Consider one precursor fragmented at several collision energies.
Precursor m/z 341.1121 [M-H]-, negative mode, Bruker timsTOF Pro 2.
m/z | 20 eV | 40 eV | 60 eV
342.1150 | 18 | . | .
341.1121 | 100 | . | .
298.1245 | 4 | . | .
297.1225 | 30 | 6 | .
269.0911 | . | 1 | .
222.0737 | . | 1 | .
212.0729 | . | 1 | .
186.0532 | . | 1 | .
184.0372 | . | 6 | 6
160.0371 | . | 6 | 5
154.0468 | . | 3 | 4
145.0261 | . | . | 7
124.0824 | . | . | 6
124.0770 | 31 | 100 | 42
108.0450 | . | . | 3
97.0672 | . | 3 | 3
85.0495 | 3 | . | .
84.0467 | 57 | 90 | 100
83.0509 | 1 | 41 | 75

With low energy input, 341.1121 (C16H16F3N2O3-) is the prominent product ion; with high energy input, 84.0467 (C4H6NO-) is.
fragments: 297.1225 C15H16F3N2O-; 124.0770 C7H10NO-; 84.0467 C4H6NO-; 83.0509 C5H7O-
formula: C16H17F3N2O3
name: 1-({1-[4-(trifluoromethyl)phenyl]pyrrolidin-3-yl}carbamoyl)cyclopropane-1-carboxylic acid
smiles: O=C(O)C1(C(=O)NC2CCN(c3ccc(C(F)(F)F)cc3)C2)CC1
